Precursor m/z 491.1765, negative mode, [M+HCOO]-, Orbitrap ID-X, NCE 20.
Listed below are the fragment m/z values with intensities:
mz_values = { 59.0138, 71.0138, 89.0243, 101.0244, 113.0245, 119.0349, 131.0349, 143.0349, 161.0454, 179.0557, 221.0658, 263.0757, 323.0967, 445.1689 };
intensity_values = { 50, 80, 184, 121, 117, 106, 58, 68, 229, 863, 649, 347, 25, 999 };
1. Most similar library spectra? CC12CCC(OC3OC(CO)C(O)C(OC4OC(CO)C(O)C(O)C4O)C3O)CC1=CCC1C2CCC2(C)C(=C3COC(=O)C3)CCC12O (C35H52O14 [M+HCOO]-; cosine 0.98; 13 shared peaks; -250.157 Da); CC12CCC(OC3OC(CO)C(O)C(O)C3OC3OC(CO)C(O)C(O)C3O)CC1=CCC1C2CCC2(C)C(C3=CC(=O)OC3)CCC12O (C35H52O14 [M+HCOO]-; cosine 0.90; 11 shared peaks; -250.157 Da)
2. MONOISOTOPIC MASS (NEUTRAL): 446.1788
3. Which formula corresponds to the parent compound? C20H30O11
4. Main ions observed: 263.0757 C10H15O8-, 221.0658 C8H13O7-, 179.0557 C6H11O6-, 161.0454 C6H9O5-, 89.0243 C3H5O3-
5. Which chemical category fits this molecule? Organooxygen compounds / Carbohydrates and carbohydrate conjugates
6. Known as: Phenethyl sophoroside
7. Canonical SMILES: OCC1OC(OC2C(OCCc3ccccc3)OC(CO)C(O)C2O)C(O)C(O)C1O
